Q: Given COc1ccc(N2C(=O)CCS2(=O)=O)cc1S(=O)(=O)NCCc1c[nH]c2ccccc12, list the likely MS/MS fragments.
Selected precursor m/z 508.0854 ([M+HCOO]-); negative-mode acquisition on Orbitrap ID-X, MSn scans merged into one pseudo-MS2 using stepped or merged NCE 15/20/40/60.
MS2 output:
mz 77.9650 intensity 3
mz 163.0629 intensity 3
mz 175.0501 intensity 8
mz 176.0578 intensity 4
mz 177.0419 intensity 8
mz 194.9861 intensity 11
mz 212.9963 intensity 30
mz 222.0091 intensity 4
mz 226.0164 intensity 3
mz 227.0118 intensity 7
mz 237.0325 intensity 3
mz 240.0195 intensity 97
mz 241.0275 intensity 24
mz 255.0433 intensity 100
mz 398.1163 intensity 93
mz 462.0786 intensity 4
